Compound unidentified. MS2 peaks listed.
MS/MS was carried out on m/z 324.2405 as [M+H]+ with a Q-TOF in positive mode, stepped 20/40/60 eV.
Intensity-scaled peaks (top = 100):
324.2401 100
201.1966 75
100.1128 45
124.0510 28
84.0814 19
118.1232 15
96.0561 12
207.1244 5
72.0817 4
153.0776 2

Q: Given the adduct [M+H]+, what is the neutral mass? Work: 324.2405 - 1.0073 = 323.2332 Da.
Tolerance 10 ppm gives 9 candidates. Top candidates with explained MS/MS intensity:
C13H30FN5O3 -0.1 ppm, 77%
C14H34N3O3P -1.7 ppm, 81%
C16H29N5O2 +3.4 ppm, 100%
C11H30ClN9 +6.0 ppm, 94%
C11H27F2N9 -7.8 ppm, 77%
Formula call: C16H29N5O2 | +3.4 ppm | RDBE 5
Subformula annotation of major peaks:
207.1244 C10H15N4O+, loss of C6H15NO
201.1966 C11H25N2O+, loss of C5H5N3O
124.0510 C5H6N3O+, loss of C11H24N2O
118.1232 C6H16NO+, loss of C10H14N4O
100.1128 C6H14N+, loss of C10H16N4O2
96.0561 C4H6N3+, loss of C12H24N2O2
84.0814 C5H10N+, loss of C11H20N4O2; tetrahydropyridinium (piperidine type)
72.0817 C4H10N+, loss of C12H20N4O2
Fragmentation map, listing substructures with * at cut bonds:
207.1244 *C1CCN(C(=O)Cc2nc(C)n[nH]2)CC1
201.1966 *N1CCC(OCCN(CC)CC)CC1
124.0510 *C(=O)Cc1nc(C)n[nH]1
118.1232 *OCCN(CC)CC
The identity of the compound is CCN(CC)CCOC1CCN(C(=O)Cc2nc(C)n[nH]2)CC1, formula C16H29N5O2.
